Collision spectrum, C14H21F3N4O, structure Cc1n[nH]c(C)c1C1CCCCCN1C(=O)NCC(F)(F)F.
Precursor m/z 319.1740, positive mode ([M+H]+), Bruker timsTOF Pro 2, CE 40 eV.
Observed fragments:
79.0543 31 C6H7+
81.0699 69 C6H9+
97.0763 164 C5H9N2+
98.0968 999 C6H12N+
100.0368 34 C2H5F3N+
109.0764 596 C6H9N2+
135.0922 94 C8H11N2+
151.1234 24 C9H15N2+
177.1389 49 C11H17N2+
194.1659 124
220.1448 143 C12H18N3O+
223.1050 31 C9H14F3N2O+
Collision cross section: 173.0
